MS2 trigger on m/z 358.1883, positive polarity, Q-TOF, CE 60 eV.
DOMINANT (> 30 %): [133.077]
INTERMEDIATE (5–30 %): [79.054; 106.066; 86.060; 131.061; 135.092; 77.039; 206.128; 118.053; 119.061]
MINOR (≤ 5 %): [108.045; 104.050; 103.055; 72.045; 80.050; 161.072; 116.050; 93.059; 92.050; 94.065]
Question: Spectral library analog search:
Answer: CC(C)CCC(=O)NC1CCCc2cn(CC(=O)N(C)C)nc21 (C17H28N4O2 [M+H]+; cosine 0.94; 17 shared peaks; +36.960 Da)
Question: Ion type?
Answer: [M+H]+
Question: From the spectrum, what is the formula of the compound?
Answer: C18H23N5O3
Question: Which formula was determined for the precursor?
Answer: C18H24N5O3+
Question: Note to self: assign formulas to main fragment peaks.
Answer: 133.077 C8H9N2+, 106.066 C7H8N+, 86.060 C4H8NO+
Question: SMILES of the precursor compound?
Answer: n1ccc(OC)cc1C(=O)NC1CCCc2cn(CC(=O)N(C)C)nc21
Question: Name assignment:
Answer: N-{2-[(dimethylcarbamoyl)methyl]-4,5,6,7-tetrahydro-2H-indazol-7-yl}-4-methoxypyridine-2-carboxamide
